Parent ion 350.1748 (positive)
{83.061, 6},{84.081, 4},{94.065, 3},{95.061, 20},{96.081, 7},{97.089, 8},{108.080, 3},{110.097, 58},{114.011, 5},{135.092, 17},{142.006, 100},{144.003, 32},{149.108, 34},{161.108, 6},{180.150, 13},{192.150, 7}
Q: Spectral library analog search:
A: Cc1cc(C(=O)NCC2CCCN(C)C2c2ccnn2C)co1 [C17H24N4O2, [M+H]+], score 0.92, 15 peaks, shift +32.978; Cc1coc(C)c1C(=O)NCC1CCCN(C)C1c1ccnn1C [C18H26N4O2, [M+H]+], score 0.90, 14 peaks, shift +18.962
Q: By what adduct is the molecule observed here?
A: [M+H]+
Q: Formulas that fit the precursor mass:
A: C17H24ClN5O (+1.7 ppm), C16H24N5O2P (+2.2 ppm), C12H24FN7O2S (-6.0 ppm), C14H27F4NO2S (-6.7 ppm), C16H25F2NO5 (-7.3 ppm); 49 CHNOPSFCl formulas within 10 ppm
Q: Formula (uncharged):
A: C17H24ClN5O
Q: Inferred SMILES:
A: CN1CCCC(CNC(=O)c2cc(Cl)cn2C)C1c1ccnn1C
Q: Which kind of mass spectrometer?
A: Bruker timsTOF Pro 2
Q: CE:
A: 40 eV
Q: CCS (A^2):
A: 187.0
